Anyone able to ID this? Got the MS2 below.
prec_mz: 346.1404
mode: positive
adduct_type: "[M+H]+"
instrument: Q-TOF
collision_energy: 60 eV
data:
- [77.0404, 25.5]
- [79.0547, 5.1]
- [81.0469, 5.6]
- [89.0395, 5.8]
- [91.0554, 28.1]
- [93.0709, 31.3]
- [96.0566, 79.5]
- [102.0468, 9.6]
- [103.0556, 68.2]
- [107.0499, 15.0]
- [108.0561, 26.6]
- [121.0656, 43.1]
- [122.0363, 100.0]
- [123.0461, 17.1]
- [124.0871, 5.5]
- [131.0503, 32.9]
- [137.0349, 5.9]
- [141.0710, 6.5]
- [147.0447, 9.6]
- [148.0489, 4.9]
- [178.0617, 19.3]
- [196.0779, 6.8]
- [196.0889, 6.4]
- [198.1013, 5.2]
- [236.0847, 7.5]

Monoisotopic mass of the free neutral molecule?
345.1325
Which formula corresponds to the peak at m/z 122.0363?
C5H4N3O+
Which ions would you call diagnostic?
91.0554 = benzyl/tropylium, 77.0404 = phenyl
Anyone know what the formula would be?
C17H19N3O5
Translate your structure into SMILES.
CCOc1cccc2c1OCC(C(=O)Nc1ccn(CC(=O)O)n1)C2
What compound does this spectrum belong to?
2-[3-(8-ethoxy-3,4-dihydro-2H-1-benzopyran-3-amido)-1H-pyrazol-1-yl]acetic acid
